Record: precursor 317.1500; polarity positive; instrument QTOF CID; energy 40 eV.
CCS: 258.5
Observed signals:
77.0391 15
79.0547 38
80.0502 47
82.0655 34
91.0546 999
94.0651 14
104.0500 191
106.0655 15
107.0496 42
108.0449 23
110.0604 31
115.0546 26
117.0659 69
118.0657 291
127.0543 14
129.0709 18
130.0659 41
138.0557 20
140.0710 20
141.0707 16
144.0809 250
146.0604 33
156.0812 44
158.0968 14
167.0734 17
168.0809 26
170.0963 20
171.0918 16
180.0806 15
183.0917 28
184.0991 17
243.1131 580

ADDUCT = [M+H]+
NEUTRAL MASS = 316.1423
PRECURSOR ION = C17H21N2O4+
FRAGMENTS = 243.1131 C14H15N2O2+, 156.0812 C11H10N+, 144.0809 C10H10N+, 118.0657 C8H8N+, 107.0496 C7H7O+, 104.0500 C7H6N+, 91.0546 C7H7+, 80.0502 C5H6N+
NEUTRAL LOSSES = C3H6O2 (C3H6O2 (methyl acetate or propionic acid)) to 243.1131
DIAGNOSTIC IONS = 91.0546 = benzyl/tropylium
FORMULA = C17H20N2O4
RDBE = 9
GROUPS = amide, alcohol, benzene ring
SMILES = C(C)OC(C(=O)N1CC(c2cc(CO)on2)C1)c1ccccc1
NAME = 2-ethoxy-1-{3-[5-(hydroxymethyl)-1,2-oxazol-3-yl]azetidin-1-yl}-2-phenylethan-1-one
